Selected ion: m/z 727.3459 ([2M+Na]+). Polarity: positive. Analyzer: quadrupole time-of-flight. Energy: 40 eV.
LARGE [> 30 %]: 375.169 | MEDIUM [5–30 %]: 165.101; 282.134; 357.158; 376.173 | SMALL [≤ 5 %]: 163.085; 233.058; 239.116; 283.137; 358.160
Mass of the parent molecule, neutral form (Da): 352.1787
Molecular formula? C21H24N2O3
Which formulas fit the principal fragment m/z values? 375.169 C21H24N2NaO3+, 357.158 C21H22N2NaO2+, 165.101 C7H14N2NaO+
What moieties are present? amide, benzene ring, piperidine
Write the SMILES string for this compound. NC(=O)CC1CCN(C(=O)C(Oc2ccccc2)c2ccccc2)CC1
